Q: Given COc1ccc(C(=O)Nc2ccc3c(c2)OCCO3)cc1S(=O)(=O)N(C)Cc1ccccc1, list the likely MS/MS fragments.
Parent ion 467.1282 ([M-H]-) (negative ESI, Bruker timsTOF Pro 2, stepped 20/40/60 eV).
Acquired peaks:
Peak, m/z, abundance
1, 467.129, 100
2, 439.098, 32
3, 284.094, 7
4, 254.082, 10
5, 254.047, 17
6, 228.067, 6
7, 226.052, 15
8, 184.044, 11
